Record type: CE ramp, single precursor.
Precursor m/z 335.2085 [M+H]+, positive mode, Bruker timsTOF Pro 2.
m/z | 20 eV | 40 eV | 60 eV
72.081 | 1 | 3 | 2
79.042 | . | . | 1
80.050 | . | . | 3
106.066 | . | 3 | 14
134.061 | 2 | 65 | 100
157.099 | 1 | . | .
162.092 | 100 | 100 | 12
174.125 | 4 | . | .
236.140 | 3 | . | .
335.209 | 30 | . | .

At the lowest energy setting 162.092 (C10H12NO+) is the base peak; at the highest, 134.061 (C8H8NO+) is.
1. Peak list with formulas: 162.092 C10H12NO+; 134.061 C8H8NO+; 106.066 C7H8N+
2. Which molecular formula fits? C17H26N4O3
3. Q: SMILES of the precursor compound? c1cc(C2OCCCC2NC(=O)CNC(=O)C(N)C(C)C)ccn1
